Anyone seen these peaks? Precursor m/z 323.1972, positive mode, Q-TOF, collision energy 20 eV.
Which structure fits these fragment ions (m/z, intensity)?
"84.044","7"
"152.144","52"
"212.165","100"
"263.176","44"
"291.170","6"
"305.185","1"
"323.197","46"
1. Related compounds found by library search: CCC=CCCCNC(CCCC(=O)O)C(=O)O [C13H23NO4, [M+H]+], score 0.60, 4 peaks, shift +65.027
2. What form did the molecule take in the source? [M+H]+
3. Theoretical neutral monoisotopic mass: 322.1893
4. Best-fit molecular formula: C17H26N2O4
5. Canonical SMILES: COC(=O)C1CC(C2CCCCC2)CN1C(=O)C1CCC(=O)N1
6. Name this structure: methyl 4-cyclohexyl-1-(5-oxopyrrolidine-2-carbonyl)pyrrolidine-2-carboxylate
